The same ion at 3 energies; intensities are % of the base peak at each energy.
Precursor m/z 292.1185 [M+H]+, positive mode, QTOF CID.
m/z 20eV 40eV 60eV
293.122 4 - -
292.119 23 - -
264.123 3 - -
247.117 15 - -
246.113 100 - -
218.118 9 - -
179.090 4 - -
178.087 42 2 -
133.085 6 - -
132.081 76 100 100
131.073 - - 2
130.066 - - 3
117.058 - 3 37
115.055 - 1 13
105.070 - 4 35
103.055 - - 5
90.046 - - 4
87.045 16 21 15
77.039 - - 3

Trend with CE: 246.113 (C14H16NO3+) dominant early, 132.081 (C9H10N+) dominant late.
1. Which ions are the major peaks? 246.113 C14H16NO3+, 178.087 C10H12NO2+, 132.081 C9H10N+, 117.058 C8H7N+, 115.055 C9H7+, 105.070 C8H9+, 87.045 C4H7O2+
2. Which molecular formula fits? C15H17NO5
3. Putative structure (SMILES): O=C(O)C1c2ccccc2CCN1C(=O)C1COCCO1
